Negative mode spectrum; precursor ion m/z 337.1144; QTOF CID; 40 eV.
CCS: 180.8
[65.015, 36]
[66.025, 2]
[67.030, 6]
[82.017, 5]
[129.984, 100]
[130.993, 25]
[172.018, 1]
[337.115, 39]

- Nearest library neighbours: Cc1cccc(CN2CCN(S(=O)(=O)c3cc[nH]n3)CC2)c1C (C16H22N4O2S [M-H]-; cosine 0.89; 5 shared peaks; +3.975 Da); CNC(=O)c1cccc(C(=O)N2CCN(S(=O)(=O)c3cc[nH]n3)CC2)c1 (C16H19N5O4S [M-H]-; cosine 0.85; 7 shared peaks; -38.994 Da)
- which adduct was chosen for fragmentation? [M-H]-
- Give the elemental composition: C15H19FN4O2S
- Sum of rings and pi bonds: 8
- Which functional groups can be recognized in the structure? tertiary amine; sulfonamide; benzene ring; piperazine; pyrazole; aryl fluoride
- Structure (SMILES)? Cc1cc(CN2CCN(S(=O)(=O)c3cc[nH]n3)CC2)ccc1F
- Known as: 1-[(4-fluoro-3-methylphenyl)methyl]-4-(1H-pyrazole-3-sulfonyl)piperazine
